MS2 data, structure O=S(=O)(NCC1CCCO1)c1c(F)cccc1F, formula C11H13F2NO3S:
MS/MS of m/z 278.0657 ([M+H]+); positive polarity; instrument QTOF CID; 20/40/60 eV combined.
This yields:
85.065	43	C5H9O+
101.020	20
113.020	68	C6H3F2+
129.015	49
141.026	23
176.982	100	C6H3F2O2S+
194.008	66	C6H6F2NO2S+
206.008	43	C7H6F2NO2S+
Ion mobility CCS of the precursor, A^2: 151.9
